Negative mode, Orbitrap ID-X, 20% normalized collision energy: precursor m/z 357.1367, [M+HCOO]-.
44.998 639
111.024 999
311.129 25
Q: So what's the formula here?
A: C17H17FN4O
Q: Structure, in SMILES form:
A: C(CNc1nccn2nc(C3CC3)cc12)Oc1ccc(F)cc1
Q: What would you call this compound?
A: 2-cyclopropyl-N-[2-(4-fluorophenoxy)ethyl]pyrazolo[1,5-a]pyrazin-4-amine
